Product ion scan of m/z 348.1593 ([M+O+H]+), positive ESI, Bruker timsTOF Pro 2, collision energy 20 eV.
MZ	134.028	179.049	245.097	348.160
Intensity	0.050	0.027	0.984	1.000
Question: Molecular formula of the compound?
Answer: C14H25N3O4S
Question: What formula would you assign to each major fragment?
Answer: 245.097 C10H17N2O3S+; 134.028 C4H8NO2S+
Question: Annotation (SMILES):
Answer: O=C(CN1CCCS1(=O)=O)NC1CCCC1N1CCC(O)C1
Question: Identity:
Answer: 2-(1,1-dioxo-1lambda6,2-thiazolidin-2-yl)-N-[(1R,2S)-2-(3-hydroxypyrrolidin-1-yl)cyclopentyl]acetamide
